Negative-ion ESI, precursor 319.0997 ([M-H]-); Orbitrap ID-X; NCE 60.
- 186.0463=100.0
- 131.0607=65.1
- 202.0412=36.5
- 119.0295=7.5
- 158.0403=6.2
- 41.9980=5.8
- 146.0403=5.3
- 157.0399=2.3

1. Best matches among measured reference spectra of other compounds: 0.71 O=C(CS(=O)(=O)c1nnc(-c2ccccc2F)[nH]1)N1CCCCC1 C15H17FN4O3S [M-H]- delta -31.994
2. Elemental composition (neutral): C18H13FN4O
3. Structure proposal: Cc1ccccc1-c1noc(-c2cc(-c3ccc(F)cc3)n[nH]2)n1
4. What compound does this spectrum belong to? 5-[3-(4-fluorophenyl)-1H-pyrazol-5-yl]-3-(2-methylphenyl)-1,2,4-oxadiazole
